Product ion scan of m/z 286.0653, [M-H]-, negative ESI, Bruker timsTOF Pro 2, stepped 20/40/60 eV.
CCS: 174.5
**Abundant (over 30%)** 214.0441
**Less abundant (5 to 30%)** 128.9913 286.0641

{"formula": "C13H15ClFNO3", "precursor_ion": "C13H14ClFNO3-", "smiles": "CC(C)N(CCC(=O)O)C(=O)c1ccc(F)c(Cl)c1"}
